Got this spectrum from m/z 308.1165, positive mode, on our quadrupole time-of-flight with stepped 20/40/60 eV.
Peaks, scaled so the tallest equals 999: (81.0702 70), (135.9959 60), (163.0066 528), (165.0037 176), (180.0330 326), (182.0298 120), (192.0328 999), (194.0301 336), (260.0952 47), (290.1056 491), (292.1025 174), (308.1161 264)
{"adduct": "[M+H]+", "neutral_mass": "307.1088", "fragments": "290.1056 C15H17ClN3O+; 192.0328 C9H7ClN3+; 163.0066 C8H4ClN2+", "formula": "C15H18ClN3O2", "groups": "alcohol, pyridine, aryl chloride", "smiles": "OC1(CCNc2ccc3cc(Cl)cnc3n2)CCOCC1"}
